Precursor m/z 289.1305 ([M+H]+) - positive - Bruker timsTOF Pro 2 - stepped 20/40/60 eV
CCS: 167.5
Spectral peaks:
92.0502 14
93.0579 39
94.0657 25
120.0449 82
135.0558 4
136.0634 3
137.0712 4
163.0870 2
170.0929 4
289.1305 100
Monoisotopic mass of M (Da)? 288.1222
Proposed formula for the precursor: C14H17N4O3+
Which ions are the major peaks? 137.0712 C7H9N2O+, 120.0449 C7H6NO+, 94.0657 C6H8N+, 93.0579 C6H7N+, 92.0502 C6H6N+
Ion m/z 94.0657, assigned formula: C6H8N+
What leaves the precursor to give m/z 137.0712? C7H8N2O2
Formula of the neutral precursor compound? C14H16N4O3
Rings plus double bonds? 9
What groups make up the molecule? amide; pyridine; pyrazole
Tentative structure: O=C(Cc1ccncc1)NC1COCC1Oc1cn[nH]c1
